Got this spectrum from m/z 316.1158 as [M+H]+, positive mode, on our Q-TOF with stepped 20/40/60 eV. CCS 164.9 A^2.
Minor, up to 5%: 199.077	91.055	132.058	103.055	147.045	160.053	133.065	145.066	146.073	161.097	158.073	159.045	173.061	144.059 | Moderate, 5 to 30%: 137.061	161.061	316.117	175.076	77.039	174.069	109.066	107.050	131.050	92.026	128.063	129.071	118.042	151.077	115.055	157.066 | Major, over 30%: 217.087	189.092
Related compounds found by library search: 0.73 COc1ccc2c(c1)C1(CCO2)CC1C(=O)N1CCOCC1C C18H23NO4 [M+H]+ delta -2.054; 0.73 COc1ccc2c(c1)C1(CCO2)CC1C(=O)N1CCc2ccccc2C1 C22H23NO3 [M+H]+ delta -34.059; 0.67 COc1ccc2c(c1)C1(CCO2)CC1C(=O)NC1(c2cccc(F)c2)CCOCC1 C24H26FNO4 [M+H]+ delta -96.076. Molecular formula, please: C15H16F3NO3. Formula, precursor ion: C15H17F3NO3+. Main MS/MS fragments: 217.087 C13H13O3+, 147.045 C9H7O2+, 146.073 C10H10O+, 133.065 C9H9O+. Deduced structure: COc1ccc2c(c1)C1(CCO2)CC1C(=O)NCC(F)(F)F.
